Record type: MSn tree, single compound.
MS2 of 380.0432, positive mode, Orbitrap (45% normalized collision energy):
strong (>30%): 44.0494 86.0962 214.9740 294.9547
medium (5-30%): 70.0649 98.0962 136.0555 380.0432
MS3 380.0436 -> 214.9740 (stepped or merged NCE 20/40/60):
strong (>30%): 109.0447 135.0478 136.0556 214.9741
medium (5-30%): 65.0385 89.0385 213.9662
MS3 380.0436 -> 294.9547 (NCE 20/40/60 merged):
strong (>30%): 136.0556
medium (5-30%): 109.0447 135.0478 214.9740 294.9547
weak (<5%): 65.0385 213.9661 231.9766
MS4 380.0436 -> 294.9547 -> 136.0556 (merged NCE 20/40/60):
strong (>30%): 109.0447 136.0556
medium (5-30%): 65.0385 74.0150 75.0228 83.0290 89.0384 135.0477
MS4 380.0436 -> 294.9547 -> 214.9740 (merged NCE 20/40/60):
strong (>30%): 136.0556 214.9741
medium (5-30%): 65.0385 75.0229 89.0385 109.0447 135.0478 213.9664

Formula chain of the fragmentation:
C13H20BrFN3O2S+ -(C5H11N)-> C8H9BrFN2O2S+ -(H2NO2S)-> C8H7BrFN+
Name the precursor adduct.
[M+H]+
What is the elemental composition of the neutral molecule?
C13H19BrFN3O2S
Suggested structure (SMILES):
CCCN1CCN(c2c(F)cc(S(N)(=O)=O)cc2Br)CC1
